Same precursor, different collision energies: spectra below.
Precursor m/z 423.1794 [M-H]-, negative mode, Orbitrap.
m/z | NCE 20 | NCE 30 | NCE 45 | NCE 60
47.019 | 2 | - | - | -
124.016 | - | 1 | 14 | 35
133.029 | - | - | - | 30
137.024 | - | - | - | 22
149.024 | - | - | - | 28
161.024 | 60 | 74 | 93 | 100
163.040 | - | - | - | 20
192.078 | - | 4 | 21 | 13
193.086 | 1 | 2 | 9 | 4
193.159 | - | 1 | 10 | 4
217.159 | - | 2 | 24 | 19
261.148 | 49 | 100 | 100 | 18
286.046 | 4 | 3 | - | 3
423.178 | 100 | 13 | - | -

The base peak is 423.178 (C25H27O6-) when the collision energy is low and 161.024 (C9H5O3-) when it is high.
{"fragments": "261.148 C16H21O3-, 217.159 C15H21O-, 192.078 C11H12O3-, 163.040 C9H7O3-, 161.024 C9H5O3-, 149.024 C8H5O3-, 133.029 C8H5O2-", "formula": "C25H28O6", "smiles": "CC(C)=CCc1c(O)c(CC=C(C)C)c2c(c1O)C(=O)C(c1ccc(O)cc1O)CO2", "name": "Orientanol E"}
